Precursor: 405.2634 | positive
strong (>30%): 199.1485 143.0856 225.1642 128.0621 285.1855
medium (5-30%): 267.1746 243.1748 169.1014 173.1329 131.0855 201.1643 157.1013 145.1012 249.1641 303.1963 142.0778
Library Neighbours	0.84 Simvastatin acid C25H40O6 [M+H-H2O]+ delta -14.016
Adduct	[M+H]+
Neutral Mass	404.2563
Formula	C24H36O5
Precursor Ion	C24H37O5+
Fragments	225.1642 C17H21+; 199.1485 C15H19+; 143.0856 C11H11+
Np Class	Polyketides > Cyclic polyketides
Smiles	CCC(C)C(=O)OC1CC(C)C=C2C=CC(C)C(CCC3CC(O)CC(=O)O3)C21
Name	lovastatin
Instrument	Orbitrap ID-X, MSn scans merged into one pseudo-MS2
Collision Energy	stepped or merged NCE 15/20/40/60
